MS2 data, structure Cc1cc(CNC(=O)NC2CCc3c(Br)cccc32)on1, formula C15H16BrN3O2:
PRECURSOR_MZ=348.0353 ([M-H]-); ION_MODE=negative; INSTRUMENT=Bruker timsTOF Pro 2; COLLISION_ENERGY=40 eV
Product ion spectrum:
strong (>30%): 78.9198 [Br-]
medium (5-30%): 96.0094 207.9766 [C9H7BrN-]
weak (<5%): 130.0654 [C9H8N-] 192.9654 [C9H6Br-] 235.9696 [C10H7BrNO-]
Collision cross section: 175.2
